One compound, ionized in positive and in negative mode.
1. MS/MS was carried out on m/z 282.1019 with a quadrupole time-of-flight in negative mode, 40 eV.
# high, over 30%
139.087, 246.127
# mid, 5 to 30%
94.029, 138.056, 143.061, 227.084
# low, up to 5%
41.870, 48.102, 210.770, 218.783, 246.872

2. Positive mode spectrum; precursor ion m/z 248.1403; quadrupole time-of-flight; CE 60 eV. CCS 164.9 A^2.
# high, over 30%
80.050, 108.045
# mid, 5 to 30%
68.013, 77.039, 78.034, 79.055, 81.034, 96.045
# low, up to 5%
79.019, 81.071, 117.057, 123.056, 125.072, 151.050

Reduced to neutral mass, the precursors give 247.1325 from 282.1019 as [M+Cl]-, 247.1330 from 248.1403 as [M+H]+.
{"formula": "C13H17N3O2", "fragments": "from the [M+H]+ precursor, 108.045 C6H6NO+; 81.034 C5H5O+; 80.050 C5H6N+; 79.055 C6H7+; 77.039 C6H5+", "smiles": "NC1CC(C(=O)NCc2cncc(O)c2)C2CC12"}
